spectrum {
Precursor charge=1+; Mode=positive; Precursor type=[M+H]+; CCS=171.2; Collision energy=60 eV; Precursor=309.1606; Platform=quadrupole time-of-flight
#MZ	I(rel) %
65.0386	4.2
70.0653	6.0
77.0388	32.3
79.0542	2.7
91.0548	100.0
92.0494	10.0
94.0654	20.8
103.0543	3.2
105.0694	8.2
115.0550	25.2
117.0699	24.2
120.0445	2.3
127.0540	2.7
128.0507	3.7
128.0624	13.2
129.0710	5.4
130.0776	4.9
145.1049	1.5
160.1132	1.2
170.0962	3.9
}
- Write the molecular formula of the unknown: C19H20N2O2
- In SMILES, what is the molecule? c1cccc(C2CCCCN2C(=O)C(=O)Nc2ccccc2)c1
- Compound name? 2-oxo-N-phenyl-2-(2-phenylpiperidin-1-yl)acetamide
